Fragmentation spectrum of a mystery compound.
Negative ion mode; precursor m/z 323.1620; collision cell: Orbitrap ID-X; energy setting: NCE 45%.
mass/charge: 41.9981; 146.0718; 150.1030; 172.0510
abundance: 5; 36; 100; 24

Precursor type [M-H]-; M(neutral) = 323.1620 + 1.0073 = 324.1693 Da.
Accurate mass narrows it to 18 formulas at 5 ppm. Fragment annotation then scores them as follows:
C9H24N8O3S +0.2 ppm, 78%
C17H20N6O -1.8 ppm, 100%
C12H20F4N6 +2.2 ppm, 75%
C9H22ClFN10 -2.7 ppm, 61%
C14H29FN2OS2 -3.9 ppm, 18%
We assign C17H20N6O, which fits the MS/MS peaks best (-1.8 ppm; RDBE = 11).
Subformula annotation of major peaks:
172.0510 C9H6N3O-, loss of C8H13N3
150.1030 C8H12N3-, loss of C9H7N3O
146.0718 C8H8N3-, loss of C9H11N3O
41.9981 CNO-, loss of C16H19N5; cyanate
The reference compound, Cc1cc(NC(=O)N2CCCC(c3cn[nH]c3)C2)cn2ccnc12, has the formula C17H20N6O.
